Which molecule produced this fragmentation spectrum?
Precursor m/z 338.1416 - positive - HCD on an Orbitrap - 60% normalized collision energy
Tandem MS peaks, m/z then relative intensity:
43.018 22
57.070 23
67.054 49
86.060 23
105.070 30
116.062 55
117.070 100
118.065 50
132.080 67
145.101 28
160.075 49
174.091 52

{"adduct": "[M+H]+", "precursor_ion": "C17H24NO4S+", "fragments": "132.080 C9H10N+; 117.070 C9H9+; 116.062 C9H8+", "formula": "C17H23NO4S", "groups": "amide; benzene ring", "smiles": "c12ccccc1CCN(C(=O)C(C)S(=O)(=O)C1CCOCC1)C2"}
